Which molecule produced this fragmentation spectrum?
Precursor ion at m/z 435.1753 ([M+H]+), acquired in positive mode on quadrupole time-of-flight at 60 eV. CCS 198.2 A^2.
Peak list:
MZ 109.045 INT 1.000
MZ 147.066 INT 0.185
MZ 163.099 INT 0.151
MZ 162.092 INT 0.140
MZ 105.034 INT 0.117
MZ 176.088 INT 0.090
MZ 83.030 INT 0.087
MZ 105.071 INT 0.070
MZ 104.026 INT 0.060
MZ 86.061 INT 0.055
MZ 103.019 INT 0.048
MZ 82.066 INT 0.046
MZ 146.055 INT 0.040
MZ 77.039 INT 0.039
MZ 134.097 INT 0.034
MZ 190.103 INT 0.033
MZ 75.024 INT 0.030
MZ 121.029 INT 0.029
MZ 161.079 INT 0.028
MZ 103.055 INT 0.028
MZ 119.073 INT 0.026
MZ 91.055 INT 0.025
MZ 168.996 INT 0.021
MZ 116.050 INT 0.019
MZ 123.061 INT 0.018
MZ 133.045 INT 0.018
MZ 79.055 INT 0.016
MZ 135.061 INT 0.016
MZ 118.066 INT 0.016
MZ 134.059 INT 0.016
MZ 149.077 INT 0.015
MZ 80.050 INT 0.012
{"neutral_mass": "434.1676", "fragments": "176.088 C11H11FN+, 163.099 C10H13NO+, 109.045 C7H6F+, 86.061 C4H8NO+, 82.066 C5H8N+", "diagnostic_ions": "109.045 = fluorobenzyl", "formula": "C22H27FN2O4S", "rdbe": "10", "smiles": "CCN(C)C(=O)c1cccc(S(=O)(=O)N2CCC(CO)(Cc3ccc(F)cc3)C2)c1", "name": "N-ethyl-3-({3-[(4-fluorophenyl)methyl]-3-(hydroxymethyl)pyrrolidin-1-yl}sulfonyl)-N-methylbenzamide"}
